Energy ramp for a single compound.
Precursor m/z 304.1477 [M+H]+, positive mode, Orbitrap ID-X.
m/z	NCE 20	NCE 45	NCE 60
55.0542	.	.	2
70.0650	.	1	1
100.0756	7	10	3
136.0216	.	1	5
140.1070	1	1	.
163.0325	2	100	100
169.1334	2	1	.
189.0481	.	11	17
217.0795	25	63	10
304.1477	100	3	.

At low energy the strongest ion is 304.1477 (C16H22N3OS+), but at high energy 163.0325 (C8H7N2S+) outgrows it.
What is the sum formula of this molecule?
C16H21N3OS
Suggested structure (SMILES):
C1CN(c2nc3ccccc3s2)CCC1N1CCC(O)C1
